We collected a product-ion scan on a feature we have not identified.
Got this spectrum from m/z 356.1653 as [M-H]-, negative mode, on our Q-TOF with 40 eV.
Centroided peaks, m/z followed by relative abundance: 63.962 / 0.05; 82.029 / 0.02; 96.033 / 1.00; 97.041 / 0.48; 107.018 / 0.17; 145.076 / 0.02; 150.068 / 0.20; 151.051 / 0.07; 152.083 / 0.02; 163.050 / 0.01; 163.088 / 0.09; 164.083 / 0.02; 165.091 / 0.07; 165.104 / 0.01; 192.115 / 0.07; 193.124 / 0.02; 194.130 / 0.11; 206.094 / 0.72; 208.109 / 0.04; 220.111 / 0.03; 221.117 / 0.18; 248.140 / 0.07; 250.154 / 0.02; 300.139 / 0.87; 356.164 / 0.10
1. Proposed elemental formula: C16H27N3O4S
2. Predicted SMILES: Cc1cc(NC(=O)C2CCN(CCCS(=O)(=O)C(C)C)CC2)no1
